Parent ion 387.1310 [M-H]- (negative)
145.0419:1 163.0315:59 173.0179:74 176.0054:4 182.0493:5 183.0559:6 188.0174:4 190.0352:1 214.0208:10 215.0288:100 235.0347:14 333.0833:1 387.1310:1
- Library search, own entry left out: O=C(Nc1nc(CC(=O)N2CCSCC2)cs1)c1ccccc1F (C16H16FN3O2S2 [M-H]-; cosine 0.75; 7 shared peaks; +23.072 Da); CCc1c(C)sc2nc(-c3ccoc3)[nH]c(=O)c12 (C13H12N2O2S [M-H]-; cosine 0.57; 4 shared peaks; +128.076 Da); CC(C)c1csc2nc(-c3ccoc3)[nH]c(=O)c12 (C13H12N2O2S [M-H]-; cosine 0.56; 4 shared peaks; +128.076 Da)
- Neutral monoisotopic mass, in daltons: 388.1369
- Molecular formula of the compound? C19H21FN4O2S
- SMILES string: O=C(Cc1csc(NC(=O)c2ccccc2F)n1)NCCN1CC=CCC1
- What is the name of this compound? 2-fluoro-N-[4-({[2-(1,2,3,6-tetrahydropyridin-1-yl)ethyl]carbamoyl}methyl)-1,3-thiazol-2-yl]benzamide
- Instrument: Bruker timsTOF Pro 2
- Collision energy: 40 eV
- CCS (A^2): 189.9
